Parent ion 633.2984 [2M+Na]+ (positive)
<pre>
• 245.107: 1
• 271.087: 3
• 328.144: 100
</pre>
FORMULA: C16H20FN3O2
SMILES: Cc1ccc(F)c(N2CCCC(NC(=O)NC3CC3)C2=O)c1
INSTRUMENT: Bruker timsTOF Pro 2
COLLISION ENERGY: 40 eV
CCS: 243.2
